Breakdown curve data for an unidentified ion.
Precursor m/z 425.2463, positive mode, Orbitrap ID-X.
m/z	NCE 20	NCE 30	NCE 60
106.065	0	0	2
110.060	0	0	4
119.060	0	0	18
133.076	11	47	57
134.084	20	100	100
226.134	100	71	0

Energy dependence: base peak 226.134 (C14H16N3+) at low CE -> 134.084 (C8H10N2+) at high CE.
{"adduct": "[M+H]+", "formula": "C26H28N6", "class": "Organoheterocyclic compounds > Pyridines and derivatives > 2-pyridylmethylamines", "smiles": "c1ccc(CN(CCN(Cc2ccccn2)Cc2ccccn2)Cc2ccccn2)nc1", "name": "TPEN"}
